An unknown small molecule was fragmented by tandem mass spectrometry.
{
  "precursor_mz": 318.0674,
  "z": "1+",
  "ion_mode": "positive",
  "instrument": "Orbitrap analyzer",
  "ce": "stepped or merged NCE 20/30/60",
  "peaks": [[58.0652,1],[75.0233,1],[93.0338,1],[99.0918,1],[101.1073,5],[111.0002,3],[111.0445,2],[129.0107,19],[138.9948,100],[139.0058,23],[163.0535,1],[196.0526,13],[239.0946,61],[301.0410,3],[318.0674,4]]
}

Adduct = [M+H]+
Formula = C12H16ClN3O3S
Smiles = NS(=O)(=O)N1CCCN(C(=O)c2ccc(Cl)cc2)CC1
